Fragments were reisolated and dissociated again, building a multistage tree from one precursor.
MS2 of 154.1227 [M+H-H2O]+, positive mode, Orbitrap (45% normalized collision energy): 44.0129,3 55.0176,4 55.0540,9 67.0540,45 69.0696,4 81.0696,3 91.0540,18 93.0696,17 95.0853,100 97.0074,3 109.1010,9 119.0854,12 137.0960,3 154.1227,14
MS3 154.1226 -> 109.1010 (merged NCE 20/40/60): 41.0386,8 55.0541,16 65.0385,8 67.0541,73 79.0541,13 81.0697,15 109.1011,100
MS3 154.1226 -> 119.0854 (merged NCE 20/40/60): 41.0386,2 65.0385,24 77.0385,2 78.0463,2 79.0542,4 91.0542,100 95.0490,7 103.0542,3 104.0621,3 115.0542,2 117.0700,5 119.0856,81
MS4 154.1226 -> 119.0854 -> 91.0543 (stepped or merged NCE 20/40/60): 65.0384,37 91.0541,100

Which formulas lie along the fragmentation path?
C9H16NO+ -(CH3NO)-> C8H13+
C9H16NO+ -(H5NO)-> C9H11+ -(C2H4)-> C7H7+
formula	C9H17NO2
smiles	NC1CCCCC1CCC(=O)O
